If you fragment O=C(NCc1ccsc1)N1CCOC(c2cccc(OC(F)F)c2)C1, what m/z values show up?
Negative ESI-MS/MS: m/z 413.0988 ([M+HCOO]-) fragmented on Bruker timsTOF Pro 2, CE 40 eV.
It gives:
121.0296 13
135.0449 31
138.0023 12
148.0767 44
156.0110 2
157.0475 6
160.0763 9
165.0360 3
172.0347 26
173.0430 6
178.0678 3
178.0885 19
185.0422 100
198.0729 66
208.0778 26
228.0836 57
CCS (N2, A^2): 190.5
